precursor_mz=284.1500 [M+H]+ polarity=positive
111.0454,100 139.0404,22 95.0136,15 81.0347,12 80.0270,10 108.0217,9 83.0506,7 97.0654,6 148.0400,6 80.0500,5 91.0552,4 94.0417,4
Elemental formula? C14H21NO5. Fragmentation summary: 139.0404 C7H7O3+; 111.0454 C6H7O2+; 95.0136 C5H3O2+. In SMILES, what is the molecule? COCc1ccc(C(=O)N2CC(OC)CC2COC)o1. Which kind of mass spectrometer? Bruker timsTOF Pro 2. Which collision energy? 60 eV. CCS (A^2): 162.8.
